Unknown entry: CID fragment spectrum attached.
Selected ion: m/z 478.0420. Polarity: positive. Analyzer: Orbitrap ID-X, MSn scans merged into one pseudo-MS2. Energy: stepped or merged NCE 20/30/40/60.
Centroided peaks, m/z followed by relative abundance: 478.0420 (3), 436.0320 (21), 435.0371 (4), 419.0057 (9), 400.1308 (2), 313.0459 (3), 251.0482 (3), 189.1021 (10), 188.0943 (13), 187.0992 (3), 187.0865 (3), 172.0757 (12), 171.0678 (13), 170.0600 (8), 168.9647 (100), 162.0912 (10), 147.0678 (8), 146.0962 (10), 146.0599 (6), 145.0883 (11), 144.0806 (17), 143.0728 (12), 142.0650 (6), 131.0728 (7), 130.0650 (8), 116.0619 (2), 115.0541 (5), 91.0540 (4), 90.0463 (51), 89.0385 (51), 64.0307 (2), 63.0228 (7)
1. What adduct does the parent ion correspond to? [M+H]+
2. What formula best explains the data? C20H20BrN3O4S
3. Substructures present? amide; sulfonamide; benzene ring; aryl bromide
4. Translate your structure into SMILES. CC(=O)Nc1onc(C)c1-c1ccc(C)c(S(=O)(=O)NCc2ccc(Br)cc2)c1
5. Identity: N-[4-(3-{[(4-BROMOPHENYL)METHYL]SULFAMOYL}-4-METHYLPHENYL)-3-METHYL-1,2-OXAZOL-5-YL]ACETAMIDE
